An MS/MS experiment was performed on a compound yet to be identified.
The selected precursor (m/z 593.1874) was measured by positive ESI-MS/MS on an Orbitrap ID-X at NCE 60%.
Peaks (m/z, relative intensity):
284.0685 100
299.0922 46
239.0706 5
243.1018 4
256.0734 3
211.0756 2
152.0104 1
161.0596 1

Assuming [M+H]+, what neutral mass results? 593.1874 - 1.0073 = 592.1801 Da.
Mass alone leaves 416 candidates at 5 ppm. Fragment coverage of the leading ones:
C29H36O9S2 +0.1 ppm, 100%
C21H32N6O12S +0.4 ppm, 100%
C28H32O14 +1.5 ppm, 100%
Parsimony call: C28H32O14 (+1.5 ppm, RDBE 13) beats C29H36O9S2, which covers the fragments equally but needs more heteroatom kinds.
Candidate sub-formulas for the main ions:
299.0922 C17H15O5+, loss of C11H18O9
284.0685 C16H12O5+, loss of C12H21O9
239.0706 C15H11O3+, loss of C13H22O11
Which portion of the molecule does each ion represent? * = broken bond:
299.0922 *Oc1ccc2c(=O)c(-c3ccc(OC)cc3)coc2c1OC
Pretty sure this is COc1ccc(-c2coc3c(OC)c(OC4OC(COC5OCC(O)(CO)C5O)C(O)C(O)C4O)ccc3c2=O)cc1 - formula checks out as C28H32O14.
Biosynthetic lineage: Shikimates and Phenylpropanoids / Isoflavonoids / Isoflavones
Most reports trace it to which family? Rutaceae
